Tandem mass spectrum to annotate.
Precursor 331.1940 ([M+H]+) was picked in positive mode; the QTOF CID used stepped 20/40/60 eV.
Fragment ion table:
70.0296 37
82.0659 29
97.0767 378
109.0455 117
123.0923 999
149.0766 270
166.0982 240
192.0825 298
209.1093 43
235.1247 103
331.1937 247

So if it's [M+H]+, the molecule itself is 331.1940 - 1.0073 = 330.1867 Da.
There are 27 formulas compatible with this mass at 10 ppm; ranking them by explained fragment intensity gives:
C18H23FN4O +3.4 ppm, 100%
C10H22N10O3 -2.8 ppm, 90%
C11H20F2N10 +8.1 ppm, 89%
Annotation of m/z 109.0455 as C7H6F+ requires C18H23FN4O; C10H22N10O3 cannot supply it.
Most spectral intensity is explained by C18H23FN4O; it sits at +3.4 ppm with RDBE 9.
Can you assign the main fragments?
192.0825 C11H11FNO+, loss of C7H13N3
166.0982 C8H12N3O+, loss of C10H12FN
149.0766 C10H10F+, loss of C8H14N4O
109.0455 C7H6F+, loss of C11H18N4O; fluorobenzyl
97.0767 C5H9N2+, loss of C13H15FN2O
The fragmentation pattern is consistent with Cc1nn(C)cc1C(C)NC(=O)N1CCCC1c1cccc(F)c1, formula C18H23FN4O.
